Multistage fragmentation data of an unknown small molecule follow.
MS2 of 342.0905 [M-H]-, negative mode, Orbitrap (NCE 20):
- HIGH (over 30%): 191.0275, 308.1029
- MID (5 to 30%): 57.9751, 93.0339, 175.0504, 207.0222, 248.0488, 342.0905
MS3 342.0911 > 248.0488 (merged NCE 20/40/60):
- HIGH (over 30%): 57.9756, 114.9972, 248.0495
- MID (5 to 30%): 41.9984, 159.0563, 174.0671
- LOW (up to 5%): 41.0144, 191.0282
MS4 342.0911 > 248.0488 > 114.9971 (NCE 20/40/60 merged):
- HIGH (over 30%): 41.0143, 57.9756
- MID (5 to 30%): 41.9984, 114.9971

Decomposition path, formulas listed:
C17H16N3O3S- -(C6H6O)-> C11H10N3O2S- -(C8H7NO)-> C3H3N2OS-
Formula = C17H17N3O3S
Smiles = Cc1ccc(C(=O)NNC(=S)NC(=O)COc2ccccc2)cc1
